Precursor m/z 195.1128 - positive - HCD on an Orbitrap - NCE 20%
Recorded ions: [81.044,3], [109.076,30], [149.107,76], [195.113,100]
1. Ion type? [M+H]+
2. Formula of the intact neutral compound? C10H14N2O2
3. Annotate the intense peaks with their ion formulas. 149.107 C9H13N2+, 109.076 C6H9N2+
4. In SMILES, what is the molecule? CC(C)(C(=O)O)n1ccc(C2CC2)n1
